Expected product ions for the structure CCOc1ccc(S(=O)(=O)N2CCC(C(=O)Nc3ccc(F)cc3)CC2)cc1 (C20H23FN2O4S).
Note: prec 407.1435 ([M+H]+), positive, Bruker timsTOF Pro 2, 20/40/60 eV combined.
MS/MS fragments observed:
MINOR (0-5%) at m/z 82.066; 162.072.
INTERMEDIATE (5-30%) at m/z 77.040; 91.055; 109.029; 137.061; 149.072; 214.054; 407.145.
DOMINANT (30-100%) at m/z 121.066; 185.028; 268.101; 296.096.
Ion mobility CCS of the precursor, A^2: 196.6
